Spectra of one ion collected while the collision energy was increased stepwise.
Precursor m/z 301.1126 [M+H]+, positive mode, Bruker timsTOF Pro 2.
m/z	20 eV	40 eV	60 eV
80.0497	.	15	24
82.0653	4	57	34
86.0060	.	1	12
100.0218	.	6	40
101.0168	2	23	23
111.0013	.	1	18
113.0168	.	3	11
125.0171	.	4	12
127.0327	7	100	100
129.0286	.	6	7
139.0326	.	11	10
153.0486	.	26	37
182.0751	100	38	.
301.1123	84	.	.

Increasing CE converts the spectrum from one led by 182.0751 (C8H12N3S+) to one led by 127.0327 (C5H7N2S+).
{"fragments": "182.0751 C8H12N3S+; 153.0486 C7H9N2S+; 139.0326 C6H7N2S+; 127.0327 C5H7N2S+; 125.0171 C5H5N2S+; 113.0168 C4H5N2S+; 111.0013 C4H3N2S+; 101.0168 C3H5N2S+", "formula": "C15H16N4OS", "name": "2-{[4-(1,3-thiazol-2-yl)piperazin-1-yl]methyl}-1,3-benzoxazole", "smiles": "C1CN(c2nccs2)CCN1Cc1nc2ccccc2o1"}
